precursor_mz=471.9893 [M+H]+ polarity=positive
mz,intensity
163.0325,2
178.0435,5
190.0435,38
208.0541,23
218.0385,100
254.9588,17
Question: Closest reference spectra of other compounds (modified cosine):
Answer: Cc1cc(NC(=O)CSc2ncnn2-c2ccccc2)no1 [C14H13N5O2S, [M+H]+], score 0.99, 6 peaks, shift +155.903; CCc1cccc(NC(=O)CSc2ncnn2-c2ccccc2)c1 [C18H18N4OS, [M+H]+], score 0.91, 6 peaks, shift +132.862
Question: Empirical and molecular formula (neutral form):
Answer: C19H14BrN5OS2
Question: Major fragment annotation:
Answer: 254.9588 C9H8BrN2S+; 218.0385 C10H8N3OS+; 190.0435 C9H8N3S+; 178.0435 C8H8N3S+
Question: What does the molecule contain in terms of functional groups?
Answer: amide; thioether; benzene ring; thiazole; aryl bromide
Question: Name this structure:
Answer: N-[4-(4-bromophenyl)-1,3-thiazol-2-yl]-2-[(1-phenyl-1H-1,2,4-triazol-3-yl)sulfanyl]acetamide
Question: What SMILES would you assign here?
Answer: O=C(CSc1ncn(-c2ccccc2)n1)Nc1nc(-c2ccc(Br)cc2)cs1
Question: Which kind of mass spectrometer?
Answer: Orbitrap ID-X
Question: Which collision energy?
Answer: 30% (normalized)
